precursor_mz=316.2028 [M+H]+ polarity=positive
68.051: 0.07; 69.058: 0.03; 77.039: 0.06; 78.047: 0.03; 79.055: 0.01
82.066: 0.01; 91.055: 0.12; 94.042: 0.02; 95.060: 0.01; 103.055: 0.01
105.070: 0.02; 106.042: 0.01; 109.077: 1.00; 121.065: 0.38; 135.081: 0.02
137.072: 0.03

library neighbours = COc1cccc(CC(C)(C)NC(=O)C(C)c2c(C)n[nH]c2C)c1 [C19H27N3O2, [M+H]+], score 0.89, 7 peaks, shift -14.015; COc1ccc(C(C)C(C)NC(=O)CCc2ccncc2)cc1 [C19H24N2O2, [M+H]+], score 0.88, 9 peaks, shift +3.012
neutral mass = 315.1947
formula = C18H25N3O2
fragments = 121.065 C8H9O+; 109.077 C6H9N2+; 91.055 C7H7+; 77.039 C6H5+; 68.051 C4H6N+
diagnostic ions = 121.065 = methoxybenzyl, 91.055 = benzyl/tropylium, 77.039 = phenyl
name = 2-(3,5-dimethyl-1H-pyrazol-4-yl)-N-[1-(4-methoxyphenyl)-2-methylpropan-2-yl]acetamide
smiles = COc1ccc(CC(C)(C)NC(=O)Cc2c(C)n[nH]c2C)cc1
instrument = Bruker timsTOF Pro 2
collision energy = 60 eV
ccs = 171.5
